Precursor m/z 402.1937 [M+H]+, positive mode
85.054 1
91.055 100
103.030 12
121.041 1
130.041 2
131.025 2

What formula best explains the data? C23H23N5O2
Major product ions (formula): 103.030 C6H3N2+; 91.055 C7H7+
Anyone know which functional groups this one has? amide; nitrile; benzene ring; pyridine; morpholine; pyrazole
Can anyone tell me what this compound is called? 6-[3-(1-benzyl-3,5-dimethyl-1H-pyrazol-4-yl)morpholine-4-carbonyl]pyridine-3-carbonitrile
Identify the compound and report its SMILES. c1(C(=O)N2CCOCC2c2c(C)nn(Cc3ccccc3)c2C)ccc(C#N)cn1
Instrument: Bruker timsTOF Pro 2
Which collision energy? 60 eV
Collision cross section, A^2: 203.5
